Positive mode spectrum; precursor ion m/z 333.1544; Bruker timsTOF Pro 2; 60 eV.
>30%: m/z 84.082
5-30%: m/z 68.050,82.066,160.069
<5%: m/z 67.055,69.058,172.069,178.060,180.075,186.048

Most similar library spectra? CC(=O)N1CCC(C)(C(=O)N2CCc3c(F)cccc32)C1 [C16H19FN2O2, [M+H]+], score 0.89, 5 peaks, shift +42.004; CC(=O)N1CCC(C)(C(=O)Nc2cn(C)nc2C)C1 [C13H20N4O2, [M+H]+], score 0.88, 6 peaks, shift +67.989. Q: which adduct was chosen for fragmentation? [M+H]+. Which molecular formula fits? C14H19F3N4O2. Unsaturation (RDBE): 6. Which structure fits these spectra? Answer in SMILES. CC1(C(=O)Nc2c(C)c(C(F)(F)F)nn2C)CCN(C(C)=O)C1.
